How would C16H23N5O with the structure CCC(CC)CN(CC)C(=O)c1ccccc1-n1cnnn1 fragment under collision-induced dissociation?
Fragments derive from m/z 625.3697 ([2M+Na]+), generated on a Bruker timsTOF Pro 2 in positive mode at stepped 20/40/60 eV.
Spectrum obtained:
strong (>30%): 324.180 [C16H23N5NaO+]
medium (5-30%): 167.022 296.174
weak (<5%): 269.162
